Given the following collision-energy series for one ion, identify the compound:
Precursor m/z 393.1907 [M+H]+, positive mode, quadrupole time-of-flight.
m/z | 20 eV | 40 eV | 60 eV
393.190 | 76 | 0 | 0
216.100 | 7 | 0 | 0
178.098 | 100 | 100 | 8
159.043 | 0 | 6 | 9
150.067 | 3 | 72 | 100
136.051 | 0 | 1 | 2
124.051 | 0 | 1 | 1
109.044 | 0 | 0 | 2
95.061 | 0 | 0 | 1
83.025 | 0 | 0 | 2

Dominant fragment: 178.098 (C9H12N3O+) at low energy, 150.067 (C7H8N3O+) at high energy.
formula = C20H23F3N4O
smiles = Cn1nc(C2CCC2)cc1NC(=O)N(Cc1ccc(C(F)(F)F)cc1)C1CC1
